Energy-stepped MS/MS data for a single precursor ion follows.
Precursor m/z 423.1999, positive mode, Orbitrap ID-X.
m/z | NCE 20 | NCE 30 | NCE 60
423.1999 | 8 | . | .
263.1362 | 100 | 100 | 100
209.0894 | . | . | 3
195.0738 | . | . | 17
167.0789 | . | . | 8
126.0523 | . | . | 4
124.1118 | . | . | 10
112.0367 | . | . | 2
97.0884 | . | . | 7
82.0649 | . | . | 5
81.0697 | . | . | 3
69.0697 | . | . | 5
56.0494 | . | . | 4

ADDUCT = [M+H]+
FORMULA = C21H25F3N4O2
SMILES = Cc1nc2ccccc2c(=O)n1CC1CCN(C2CCN(CC(F)(F)F)C2=O)CC1
